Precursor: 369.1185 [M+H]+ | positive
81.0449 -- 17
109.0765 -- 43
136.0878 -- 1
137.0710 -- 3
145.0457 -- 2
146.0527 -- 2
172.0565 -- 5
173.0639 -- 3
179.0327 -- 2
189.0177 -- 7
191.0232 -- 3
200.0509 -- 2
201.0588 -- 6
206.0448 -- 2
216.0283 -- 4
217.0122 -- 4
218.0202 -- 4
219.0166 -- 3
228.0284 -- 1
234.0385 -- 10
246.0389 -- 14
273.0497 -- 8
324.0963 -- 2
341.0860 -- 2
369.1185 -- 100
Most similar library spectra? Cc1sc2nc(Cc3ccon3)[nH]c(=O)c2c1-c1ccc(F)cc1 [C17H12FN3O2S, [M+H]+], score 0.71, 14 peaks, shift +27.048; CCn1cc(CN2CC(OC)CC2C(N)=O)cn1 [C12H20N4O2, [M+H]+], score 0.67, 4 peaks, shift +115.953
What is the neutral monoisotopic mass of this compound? 368.1107
Which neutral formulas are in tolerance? C19H17FN4OS (+1.4 ppm), C22H16N4S (+4.5 ppm), C14H12N10O3 (+5.0 ppm), C14H20N6O2S2 (+6.3 ppm), C18H25ClN2S2 (-9.6 ppm); 127 CHNOPSFCl formulas within 10 ppm
Neutral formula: C19H17FN4OS
Formula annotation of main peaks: 273.0497 C14H10FN2OS+; 109.0765 C6H9N2+; 81.0449 C4H5N2+
Neutral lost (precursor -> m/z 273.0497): C5H8N2
Give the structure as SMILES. CCn1ccc(Cc2nc3sc(C)c(-c4ccc(F)cc4)c3c(=O)[nH]2)n1
MS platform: Bruker timsTOF Pro 2
CE: stepped 20/40/60 eV
CCS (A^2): 185.4
